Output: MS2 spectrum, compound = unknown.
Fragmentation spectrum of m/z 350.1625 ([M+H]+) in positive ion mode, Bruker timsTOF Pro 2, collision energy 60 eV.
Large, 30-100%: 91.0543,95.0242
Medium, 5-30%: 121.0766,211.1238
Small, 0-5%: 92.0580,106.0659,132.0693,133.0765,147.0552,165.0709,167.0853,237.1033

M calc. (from [M+H]+): 350.1625 - 1.0073 = 349.1552 Da
Within 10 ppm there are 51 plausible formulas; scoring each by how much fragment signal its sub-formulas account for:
C16H20FN5O3 +0.6 ppm, 98%
C10H21FN9O2P +3.5 ppm, 99%
C19H19N5O2 +3.9 ppm, 98%
Fragment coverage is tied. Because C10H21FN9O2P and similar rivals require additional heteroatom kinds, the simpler C19H19N5O2 is chosen (+3.9 ppm; RDBE 13).
Fragment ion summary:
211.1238 C14H15N2+, loss of C5H5N3O2
121.0766 C7H9N2+, loss of C12H11N3O2
95.0242 C4H3N2O+, loss of C15H17N3O
91.0543 C7H7+, loss of C12H13N5O2; benzyl/tropylium
Portions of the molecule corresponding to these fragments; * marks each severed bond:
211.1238 *CN(Cc1ccccc1)c1cccc(N*)c1
95.0242 *C(=O)c1cc[nH]n1
91.0543 *Cc1ccccc1
Identified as NC(=O)CN(Cc1ccccc1)c1cccc(NC(=O)c2cc[nH]n2)c1 (molecular formula C19H19N5O2).
